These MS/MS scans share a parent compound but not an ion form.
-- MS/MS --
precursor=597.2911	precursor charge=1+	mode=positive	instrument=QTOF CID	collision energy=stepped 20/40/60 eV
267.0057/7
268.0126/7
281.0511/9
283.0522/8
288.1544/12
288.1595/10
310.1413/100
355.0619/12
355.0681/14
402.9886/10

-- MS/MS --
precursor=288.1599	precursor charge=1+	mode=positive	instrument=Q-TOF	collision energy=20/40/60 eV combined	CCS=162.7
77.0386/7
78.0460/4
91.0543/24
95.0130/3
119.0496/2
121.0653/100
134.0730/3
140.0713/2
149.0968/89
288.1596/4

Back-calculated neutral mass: 287.1509 from 597.2911 as [2M+Na]+, 287.1526 from 288.1599 as [M+H]+.
1. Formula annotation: C17H21NO3
2. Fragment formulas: from the [M+H]+ precursor, 149.0968 C10H13O+; 121.0653 C8H9O+; 91.0543 C7H7+; 78.0460 C6H6+; 77.0386 C6H5+
3. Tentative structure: CCN(C(=O)c1ccoc1)C(C)Cc1ccc(OC)cc1
4. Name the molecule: N-ethyl-N-[1-(4-methoxyphenyl)propan-2-yl]furan-3-carboxamide
